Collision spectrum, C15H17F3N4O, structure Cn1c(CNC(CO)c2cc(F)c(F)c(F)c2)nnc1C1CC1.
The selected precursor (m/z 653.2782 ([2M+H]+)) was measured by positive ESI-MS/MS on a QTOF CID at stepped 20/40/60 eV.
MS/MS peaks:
> 30 %: 124.087 [C6H10N3+] 327.143 [C15H18F3N4O+]
5–30 %: 136.087 [C7H10N3+]
≤ 5 %: 153.113 [C7H13N4+]
